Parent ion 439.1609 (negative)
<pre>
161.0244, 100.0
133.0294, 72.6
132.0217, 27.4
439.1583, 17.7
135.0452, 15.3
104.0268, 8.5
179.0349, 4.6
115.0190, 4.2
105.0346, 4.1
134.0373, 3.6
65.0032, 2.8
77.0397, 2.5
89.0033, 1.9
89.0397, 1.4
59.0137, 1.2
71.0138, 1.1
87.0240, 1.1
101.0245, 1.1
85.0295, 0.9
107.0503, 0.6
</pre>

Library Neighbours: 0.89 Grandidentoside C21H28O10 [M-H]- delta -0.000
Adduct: [M-H]-
Formula: C21H28O10
Fragments: 161.0244 C9H5O3-; 133.0294 C8H5O2-; 132.0217 C8H4O2-
Instrument: Orbitrap ID-X, MSn scans merged into one pseudo-MS2
Collision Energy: NCE 20/40/45/60 merged
